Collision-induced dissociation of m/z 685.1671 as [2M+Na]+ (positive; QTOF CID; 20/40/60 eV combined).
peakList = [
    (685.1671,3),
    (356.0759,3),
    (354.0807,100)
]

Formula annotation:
C15H14FN5OS
Sum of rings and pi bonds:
11
